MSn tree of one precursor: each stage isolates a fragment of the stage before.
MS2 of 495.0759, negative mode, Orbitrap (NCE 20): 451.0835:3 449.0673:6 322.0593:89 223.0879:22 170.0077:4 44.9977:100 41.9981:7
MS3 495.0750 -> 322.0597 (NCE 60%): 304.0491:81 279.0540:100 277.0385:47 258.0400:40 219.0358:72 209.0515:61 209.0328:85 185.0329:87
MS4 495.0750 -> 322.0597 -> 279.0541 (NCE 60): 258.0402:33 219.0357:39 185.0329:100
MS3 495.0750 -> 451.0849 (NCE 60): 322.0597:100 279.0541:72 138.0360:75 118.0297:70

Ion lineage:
C21H15F4N4O4S- -(CO2)-> C20H15F4N4O2S-
ADDUCT	[M+HCOO]-
FORMULA	C20H14F4N4O2S
CLASS	Organoheterocyclic compounds > Azolidines > Imidazolidines
SMILES	CC1(C)C(=O)N(c2ccc(C#N)c(C(F)(F)F)c2)C(=S)N1c1ccc(C(N)=O)c(F)c1
NAME	N-desmethyl enzalutamide
